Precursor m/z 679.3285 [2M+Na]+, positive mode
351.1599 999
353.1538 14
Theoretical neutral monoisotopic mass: 328.1699. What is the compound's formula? C18H21FN4O. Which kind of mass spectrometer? Bruker timsTOF Pro 2. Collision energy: 40 eV. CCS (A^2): 247.8.
